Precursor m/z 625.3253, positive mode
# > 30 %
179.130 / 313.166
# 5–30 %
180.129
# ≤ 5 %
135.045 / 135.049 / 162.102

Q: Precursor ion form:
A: [2M+H]+
Q: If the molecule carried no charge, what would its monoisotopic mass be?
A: 312.1586
Q: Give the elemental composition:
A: C17H20N4O2
Q: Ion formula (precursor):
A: C34H41N8O4+
Q: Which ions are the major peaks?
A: 313.166 C17H21N4O2+, 179.130 C9H15N4+
Q: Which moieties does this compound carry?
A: amide, phenol, benzene ring
Q: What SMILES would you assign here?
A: Oc1ccc(C(=O)NCc2nnc(C3CC3)n2C2CC2)c(C)c1
Q: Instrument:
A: Bruker timsTOF Pro 2
Q: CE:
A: 40 eV
Q: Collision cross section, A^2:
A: 244.8
